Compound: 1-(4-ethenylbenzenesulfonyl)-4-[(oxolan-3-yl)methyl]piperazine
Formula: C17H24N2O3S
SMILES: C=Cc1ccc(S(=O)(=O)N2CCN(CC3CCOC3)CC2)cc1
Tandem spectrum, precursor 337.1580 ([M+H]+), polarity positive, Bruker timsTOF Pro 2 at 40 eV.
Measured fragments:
- Strong [> 30 %]: 99.0922 [C5H11N2+]
- Medium [5–30 %]: 97.0766 [C5H9N2+],265.1014 [C13H17N2O2S+]
- Weak [≤ 5 %]: 84.0684 [C4H8N2+],103.0550 [C8H7+],128.1076 [C7H14NO+],169.1351 [C9H17N2O+],337.1591 [C17H25N2O3S+]
Ion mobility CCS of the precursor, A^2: 180.2
